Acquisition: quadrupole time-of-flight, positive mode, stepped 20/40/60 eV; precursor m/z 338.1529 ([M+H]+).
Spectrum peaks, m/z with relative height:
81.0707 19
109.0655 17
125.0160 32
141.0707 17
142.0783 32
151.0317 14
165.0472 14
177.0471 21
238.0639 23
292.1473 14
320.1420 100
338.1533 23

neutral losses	H2O (water) to 320.1420
formula	C18H24ClNO3
groups	amide, alcohol, benzene ring, pyrrolidine, aryl chloride
smiles	C1CCCCC1(O)C(=O)N1CC(CO)C(c2ccc(Cl)cc2)C1
name	1-[(3R,4S)-3-(4-chlorophenyl)-4-(hydroxymethyl)pyrrolidine-1-carbonyl]cyclohexan-1-ol
